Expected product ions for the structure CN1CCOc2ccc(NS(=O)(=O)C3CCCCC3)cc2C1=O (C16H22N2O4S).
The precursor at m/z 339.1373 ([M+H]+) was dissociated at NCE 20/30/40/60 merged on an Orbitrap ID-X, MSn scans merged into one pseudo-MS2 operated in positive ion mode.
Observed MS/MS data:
s, over 30%:
193.0971 / 108.0443 / 339.1372 / 80.0494 / 239.0486
m, 5 to 30%:
55.0542 / 53.0385 / 152.0341 / 191.0814 / 58.0651 / 65.0385 / 134.0599
